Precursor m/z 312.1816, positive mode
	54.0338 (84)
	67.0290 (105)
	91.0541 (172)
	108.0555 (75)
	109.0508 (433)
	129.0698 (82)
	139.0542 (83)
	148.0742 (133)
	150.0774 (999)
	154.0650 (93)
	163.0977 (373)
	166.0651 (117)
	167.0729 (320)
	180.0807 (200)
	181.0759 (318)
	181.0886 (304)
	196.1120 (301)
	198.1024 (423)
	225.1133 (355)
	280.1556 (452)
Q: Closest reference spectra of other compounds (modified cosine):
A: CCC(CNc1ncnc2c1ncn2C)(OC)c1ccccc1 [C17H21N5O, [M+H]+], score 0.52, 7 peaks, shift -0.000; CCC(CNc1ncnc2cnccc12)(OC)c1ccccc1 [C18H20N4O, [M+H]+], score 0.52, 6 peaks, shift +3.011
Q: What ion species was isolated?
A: [M+H]+
Q: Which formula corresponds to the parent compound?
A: C17H21N5O
Q: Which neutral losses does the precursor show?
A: CH4O (methanol) to 280.1556
Q: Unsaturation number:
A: 10
Q: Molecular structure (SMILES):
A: CCC(CNc1cc(C)nc2ncnn12)(OC)c1ccccc1
Q: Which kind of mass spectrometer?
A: Orbitrap ID-X, MSn scans merged into one pseudo-MS2
Q: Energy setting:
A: NCE 20/30/40/60 merged
